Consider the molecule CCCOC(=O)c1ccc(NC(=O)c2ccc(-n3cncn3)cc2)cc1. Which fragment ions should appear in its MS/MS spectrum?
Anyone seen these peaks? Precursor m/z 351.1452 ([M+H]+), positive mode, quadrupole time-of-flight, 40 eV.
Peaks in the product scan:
{"ms2": [[309.0986,5],[291.0880,11],[172.0513,100],[145.0634,3],[145.0401,8],[121.0288,10],[118.0289,3]]}
CCS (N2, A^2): 206.8
